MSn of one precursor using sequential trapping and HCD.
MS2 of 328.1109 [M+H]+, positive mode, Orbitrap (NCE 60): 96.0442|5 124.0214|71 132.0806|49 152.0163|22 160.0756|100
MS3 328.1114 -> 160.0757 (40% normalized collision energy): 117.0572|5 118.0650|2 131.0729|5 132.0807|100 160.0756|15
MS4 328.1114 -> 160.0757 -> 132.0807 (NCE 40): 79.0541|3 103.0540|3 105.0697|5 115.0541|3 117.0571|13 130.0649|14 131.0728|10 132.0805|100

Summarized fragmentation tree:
C17H18N3O2S+ -(C7H8N2OS)-> C10H10NO+ -(CO)-> C9H10N+
1. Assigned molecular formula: C17H17N3O2S
2. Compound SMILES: O=C(CSc1ccccn1)NCc1ccc2c(c1)CCC(=O)N2
